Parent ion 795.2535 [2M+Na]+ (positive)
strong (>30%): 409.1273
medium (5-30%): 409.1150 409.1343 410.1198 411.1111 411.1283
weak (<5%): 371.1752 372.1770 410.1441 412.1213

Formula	C17H26N2O4S2
Instrument	Bruker timsTOF Pro 2
Collision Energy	40 eV
Ccs	264.7
